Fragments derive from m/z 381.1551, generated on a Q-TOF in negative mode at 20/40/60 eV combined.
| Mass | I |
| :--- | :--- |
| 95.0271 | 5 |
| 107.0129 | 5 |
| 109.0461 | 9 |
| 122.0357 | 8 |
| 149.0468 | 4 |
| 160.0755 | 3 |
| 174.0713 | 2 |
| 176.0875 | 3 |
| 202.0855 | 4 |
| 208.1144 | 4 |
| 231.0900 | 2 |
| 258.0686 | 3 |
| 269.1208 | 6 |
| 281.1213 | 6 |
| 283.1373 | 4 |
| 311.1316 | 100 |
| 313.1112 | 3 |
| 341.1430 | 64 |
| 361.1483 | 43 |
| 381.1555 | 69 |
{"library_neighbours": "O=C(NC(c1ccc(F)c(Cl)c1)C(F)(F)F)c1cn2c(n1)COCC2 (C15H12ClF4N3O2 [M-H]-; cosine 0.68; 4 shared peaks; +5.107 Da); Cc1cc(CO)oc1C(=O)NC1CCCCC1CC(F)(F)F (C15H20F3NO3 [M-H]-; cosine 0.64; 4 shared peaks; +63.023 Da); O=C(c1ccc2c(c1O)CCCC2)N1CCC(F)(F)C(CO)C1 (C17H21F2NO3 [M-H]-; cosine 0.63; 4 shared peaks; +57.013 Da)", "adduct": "[M-H]-", "formula": "C18H21F3N4O2", "groups": "alcohol; urea; benzene ring; pyrrolidine; pyrazole; aryl fluoride", "smiles": "Cn1ncc(NC(=O)N2CCC(CO)(Cc3ccc(F)cc3)C2)c1C(F)F"}
